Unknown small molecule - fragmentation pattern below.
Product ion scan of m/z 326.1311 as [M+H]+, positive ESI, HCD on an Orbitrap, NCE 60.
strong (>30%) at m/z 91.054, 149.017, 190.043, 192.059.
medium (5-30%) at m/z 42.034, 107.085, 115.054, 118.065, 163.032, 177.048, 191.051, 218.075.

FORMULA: C18H19N3OS
SMILES: Cc1ccccc1OCCSc1nnc(C)n1-c1ccccc1
